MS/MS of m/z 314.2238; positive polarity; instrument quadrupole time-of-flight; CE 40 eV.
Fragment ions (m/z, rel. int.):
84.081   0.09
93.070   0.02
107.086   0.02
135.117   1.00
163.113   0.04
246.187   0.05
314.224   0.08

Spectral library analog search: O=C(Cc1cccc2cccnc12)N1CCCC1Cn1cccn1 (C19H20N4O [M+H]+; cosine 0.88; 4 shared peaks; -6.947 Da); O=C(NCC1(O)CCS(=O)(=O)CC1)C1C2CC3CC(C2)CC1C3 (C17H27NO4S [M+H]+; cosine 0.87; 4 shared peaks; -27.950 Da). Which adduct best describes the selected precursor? [M+H]+. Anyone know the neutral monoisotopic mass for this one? 313.2154. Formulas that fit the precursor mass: C17H32NO2P (-1.7 ppm), C19H27N3O (+3.5 ppm), C9H25F2N9O (+4.8 ppm); 11 CHNOPSFCl formulas within 10 ppm. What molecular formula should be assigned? C19H27N3O. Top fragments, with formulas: 246.187 C16H24NO+, 163.113 C11H15O+, 135.117 C10H15+, 84.081 C5H10N+. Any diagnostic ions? 84.081 = tetrahydropyridinium (piperidine type). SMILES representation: O=C(C1C2CC3CC(C2)CC1C3)N1CCC(n2ccnc2)CC1.
